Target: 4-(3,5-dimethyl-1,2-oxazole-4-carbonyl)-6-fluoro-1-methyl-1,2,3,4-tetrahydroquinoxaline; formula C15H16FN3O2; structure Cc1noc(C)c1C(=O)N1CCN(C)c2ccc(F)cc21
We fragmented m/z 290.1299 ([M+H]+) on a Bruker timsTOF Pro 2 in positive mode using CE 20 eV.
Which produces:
mz,intensity,formula
82.029,16,C4H4NO+
124.040,100,C6H6NO2+
126.056,8,C6H8NO2+
165.083,96,C9H10FN2+
206.110,13,
207.093,16,C11H12FN2O+
220.101,8,C12H13FN2O+
231.092,10,C13H12FN2O+
233.096,11,
247.112,24,
248.120,95,C13H15FN3O+
290.130,43,C15H17FN3O2+
